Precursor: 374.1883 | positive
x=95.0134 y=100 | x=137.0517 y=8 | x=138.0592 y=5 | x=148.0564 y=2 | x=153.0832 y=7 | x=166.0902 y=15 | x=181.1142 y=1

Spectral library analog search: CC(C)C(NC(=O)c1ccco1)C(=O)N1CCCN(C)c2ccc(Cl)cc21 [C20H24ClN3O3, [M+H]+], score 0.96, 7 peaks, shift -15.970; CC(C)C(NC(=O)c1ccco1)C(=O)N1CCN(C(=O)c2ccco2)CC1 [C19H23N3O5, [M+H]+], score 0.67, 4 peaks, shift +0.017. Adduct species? [M+H]+. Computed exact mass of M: 373.1802. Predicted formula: C20H24FN3O3. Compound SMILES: CC(C)C(NC(=O)c1ccco1)C(=O)N1CCCN(C)c2ccc(F)cc21. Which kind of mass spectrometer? Bruker timsTOF Pro 2. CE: 60 eV. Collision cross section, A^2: 184.2.
